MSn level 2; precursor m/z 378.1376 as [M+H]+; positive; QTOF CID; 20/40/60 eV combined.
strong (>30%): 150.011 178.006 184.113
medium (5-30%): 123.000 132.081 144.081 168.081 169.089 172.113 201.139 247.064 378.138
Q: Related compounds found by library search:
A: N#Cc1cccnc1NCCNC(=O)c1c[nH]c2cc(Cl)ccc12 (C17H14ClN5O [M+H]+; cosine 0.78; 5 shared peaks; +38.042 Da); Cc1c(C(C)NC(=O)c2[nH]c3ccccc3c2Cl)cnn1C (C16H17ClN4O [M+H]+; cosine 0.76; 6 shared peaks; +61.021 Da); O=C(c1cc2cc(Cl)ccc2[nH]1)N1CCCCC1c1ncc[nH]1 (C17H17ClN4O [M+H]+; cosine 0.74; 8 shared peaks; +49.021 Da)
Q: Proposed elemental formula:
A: C22H20ClN3O
Q: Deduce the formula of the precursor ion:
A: C22H21ClN3O+
Q: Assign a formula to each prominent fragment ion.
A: 184.113 C13H14N+; 178.006 C9H5ClNO+; 150.011 C8H5ClN+
Q: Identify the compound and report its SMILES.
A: C1(c2cn(C)c3ccccc23)CCN(C(=O)c2[nH]c3ccccc3c2Cl)C1
